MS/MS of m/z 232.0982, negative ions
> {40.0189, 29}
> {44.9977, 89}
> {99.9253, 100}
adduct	[M-H]-
formula	C13H15NO3
smiles	CC(c1ccccc1)N1CC(C(=O)O)CC1=O
instrument	Orbitrap ID-X
collision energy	60% (normalized)
